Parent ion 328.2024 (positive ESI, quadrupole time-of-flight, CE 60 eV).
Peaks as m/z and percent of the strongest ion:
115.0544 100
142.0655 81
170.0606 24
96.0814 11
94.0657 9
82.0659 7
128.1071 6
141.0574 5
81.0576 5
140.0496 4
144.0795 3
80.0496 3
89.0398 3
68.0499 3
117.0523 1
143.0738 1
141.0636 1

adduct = [M+H]+
formula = C19H25N3O2
smiles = COC1CC(CN(C)C(=O)c2ccc3nc(C)ccc3c2)N(C)C1
